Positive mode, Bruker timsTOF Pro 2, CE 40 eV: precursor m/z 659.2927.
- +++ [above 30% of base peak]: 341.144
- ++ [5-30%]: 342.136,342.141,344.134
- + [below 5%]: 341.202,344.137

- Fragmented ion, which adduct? [2M+Na]+
- Candidate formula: C16H22N4OS
- Formula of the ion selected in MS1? C32H44N8NaO2S2+
